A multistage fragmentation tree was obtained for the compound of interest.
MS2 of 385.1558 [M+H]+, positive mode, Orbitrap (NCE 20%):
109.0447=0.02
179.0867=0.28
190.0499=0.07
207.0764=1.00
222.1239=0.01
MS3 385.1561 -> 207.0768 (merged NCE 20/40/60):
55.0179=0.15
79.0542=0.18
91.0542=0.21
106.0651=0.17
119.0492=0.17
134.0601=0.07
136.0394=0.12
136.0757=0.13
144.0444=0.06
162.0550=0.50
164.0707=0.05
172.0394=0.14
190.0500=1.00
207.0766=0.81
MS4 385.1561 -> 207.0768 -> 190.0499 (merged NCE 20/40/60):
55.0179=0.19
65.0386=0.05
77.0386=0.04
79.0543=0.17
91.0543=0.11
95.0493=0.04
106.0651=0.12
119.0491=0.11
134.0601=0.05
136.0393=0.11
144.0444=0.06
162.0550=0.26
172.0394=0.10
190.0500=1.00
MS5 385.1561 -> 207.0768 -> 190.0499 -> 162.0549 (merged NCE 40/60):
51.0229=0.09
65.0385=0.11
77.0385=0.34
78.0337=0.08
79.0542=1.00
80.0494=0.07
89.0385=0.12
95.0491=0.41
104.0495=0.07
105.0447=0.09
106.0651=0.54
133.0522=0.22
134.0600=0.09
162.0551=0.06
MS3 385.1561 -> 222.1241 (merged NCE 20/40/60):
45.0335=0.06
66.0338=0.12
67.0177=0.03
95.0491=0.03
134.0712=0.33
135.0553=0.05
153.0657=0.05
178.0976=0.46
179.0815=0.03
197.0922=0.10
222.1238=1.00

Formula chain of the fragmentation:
C21H22FN2O4+ -(C11H11FO)-> C10H11N2O3+ -(H3N)-> C10H8NO3+ -(CO)-> C9H8NO2+
formula	C21H21FN2O4
smiles	CC1Oc2c(cccc2C(=O)NC2(c3ccc(F)cc3)CCOCC2)NC1=O
